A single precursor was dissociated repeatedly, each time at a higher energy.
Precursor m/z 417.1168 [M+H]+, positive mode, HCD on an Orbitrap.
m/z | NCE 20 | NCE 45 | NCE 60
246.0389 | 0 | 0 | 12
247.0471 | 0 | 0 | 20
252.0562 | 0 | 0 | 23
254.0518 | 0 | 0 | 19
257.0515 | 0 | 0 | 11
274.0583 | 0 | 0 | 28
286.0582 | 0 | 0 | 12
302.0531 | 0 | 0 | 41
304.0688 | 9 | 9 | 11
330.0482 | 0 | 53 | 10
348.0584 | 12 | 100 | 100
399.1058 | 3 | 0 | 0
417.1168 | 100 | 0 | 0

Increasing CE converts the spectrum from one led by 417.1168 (C20H16F3N4O3+) to one led by 348.0584 (C19H8F2N3O2+).
Give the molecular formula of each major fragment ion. 348.0584 C19H8F2N3O2+, 330.0482 C16H7F3N3O2+, 304.0688 C15H9F3N3O+, 302.0531 C15H7F3N3O+, 286.0582 C15H7F3N3+, 274.0583 C14H7F3N3+, 247.0471 C13H6F3N2+
Formula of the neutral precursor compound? C20H15F3N4O3
What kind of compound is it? Naphthyridines
Output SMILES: NC1C2CN(c3nc4c(cc3F)c(=O)c(C(=O)O)cn4-c3ccc(F)cc3F)CC12
Proposed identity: Trovafloxacin
